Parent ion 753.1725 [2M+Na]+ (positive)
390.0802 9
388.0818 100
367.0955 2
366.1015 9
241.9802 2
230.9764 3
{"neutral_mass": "365.0909", "formula": "C15H18F3NO4S", "instrument": "Bruker timsTOF Pro 2", "collision_energy": "40 eV", "ccs": "244.4"}
